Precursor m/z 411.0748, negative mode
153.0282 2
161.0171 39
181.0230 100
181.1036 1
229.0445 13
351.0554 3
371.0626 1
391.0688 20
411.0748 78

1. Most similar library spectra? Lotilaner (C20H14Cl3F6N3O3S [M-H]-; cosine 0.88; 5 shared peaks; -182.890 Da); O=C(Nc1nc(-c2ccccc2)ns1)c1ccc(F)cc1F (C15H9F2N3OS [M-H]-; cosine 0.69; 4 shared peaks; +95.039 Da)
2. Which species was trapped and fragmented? [M-H]-
3. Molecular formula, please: C17H15F3N4O3S
4. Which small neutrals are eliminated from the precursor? FH (hydrogen fluoride) to 391.0688
5. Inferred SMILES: Cc1nc(-c2ccco2)nc2sc(C(=O)NCC(=O)NCC(F)(F)F)c(C)c12
6. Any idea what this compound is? 2-{[2-(furan-2-yl)-4,5-dimethylthieno[2,3-d]pyrimidin-6-yl]formamido}-N-(2,2,2-trifluoroethyl)acetamide
7. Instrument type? Bruker timsTOF Pro 2
8. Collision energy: 20 eV
9. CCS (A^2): 197.0
